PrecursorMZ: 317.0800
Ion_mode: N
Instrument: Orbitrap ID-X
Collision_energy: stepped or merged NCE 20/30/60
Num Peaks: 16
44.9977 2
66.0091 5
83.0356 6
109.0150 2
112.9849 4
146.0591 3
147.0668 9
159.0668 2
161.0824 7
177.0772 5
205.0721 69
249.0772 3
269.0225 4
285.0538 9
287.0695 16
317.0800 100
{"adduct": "[M-H]-", "formula": "C15H15ClN4O2", "fragments": "287.0695 C14H12ClN4O-; 285.0538 C14H10ClN4O-; 205.0721 C9H9N4O2-", "smiles": "CCC1=C(C(=O)OC)C(c2ccccc2Cl)N2NC=NC2=N1"}
